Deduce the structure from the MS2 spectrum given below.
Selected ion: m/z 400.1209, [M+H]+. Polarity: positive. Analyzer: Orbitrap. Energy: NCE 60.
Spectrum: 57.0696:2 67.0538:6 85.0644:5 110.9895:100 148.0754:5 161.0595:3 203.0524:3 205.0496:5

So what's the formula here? C21H21NO5S. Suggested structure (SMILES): COc1cccc(C2C(C(=O)c3cccs3)=C(O)C(=O)N2CC2CCCO2)c1.
